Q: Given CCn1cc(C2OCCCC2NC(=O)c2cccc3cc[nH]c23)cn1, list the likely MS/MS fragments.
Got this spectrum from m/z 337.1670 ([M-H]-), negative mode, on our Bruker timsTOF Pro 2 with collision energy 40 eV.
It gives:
M/Z                 Relative intensity  annotation
95.0618             6                   C5H7N2-
114.0344            5                   C8H4N-
115.0421            4                   C8H5N-
116.0508            100                 C8H6N-
141.0458            70                  C9H5N2-
159.0561            95                  C9H7N2O-
160.0385            9
185.0703            5                   C11H9N2O-
211.0862            9                   C13H11N2O-
236.0818            10                  C14H10N3O-
281.1148            6                   C16H15N3O2-
307.1565            4                   C18H19N4O-
337.1657            51                  C19H21N4O2-
Ion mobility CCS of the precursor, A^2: 180.5
